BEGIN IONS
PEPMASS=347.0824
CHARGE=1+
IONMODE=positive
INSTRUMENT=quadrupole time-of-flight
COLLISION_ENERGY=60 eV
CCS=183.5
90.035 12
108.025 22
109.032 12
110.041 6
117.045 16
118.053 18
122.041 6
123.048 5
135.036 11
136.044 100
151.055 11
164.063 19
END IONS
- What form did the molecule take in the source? [M+H]+
- State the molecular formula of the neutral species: C15H12ClFN6O
- Proposed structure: O=C(CNc1cc(-n2cnnn2)ccc1F)Nc1ccccc1Cl
